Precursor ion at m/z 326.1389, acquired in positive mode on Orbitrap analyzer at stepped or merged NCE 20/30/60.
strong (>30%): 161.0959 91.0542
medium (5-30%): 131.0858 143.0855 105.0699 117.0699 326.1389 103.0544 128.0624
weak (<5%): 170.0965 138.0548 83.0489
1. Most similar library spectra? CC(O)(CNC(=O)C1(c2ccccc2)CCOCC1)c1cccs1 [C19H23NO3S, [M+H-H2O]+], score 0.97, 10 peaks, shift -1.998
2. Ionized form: [M+H]+
3. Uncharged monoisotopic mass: 325.1314
4. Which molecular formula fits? C19H19NO4
5. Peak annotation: 161.0959 C11H13O+, 143.0855 C11H11+, 131.0858 C10H11+, 128.0624 C10H8+, 117.0699 C9H9+, 105.0699 C8H9+, 103.0544 C8H7+, 91.0542 C7H7+
6. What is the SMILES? O=C(Nc1ccc2c(c1)OCO2)C1(c2ccccc2)CCOCC1
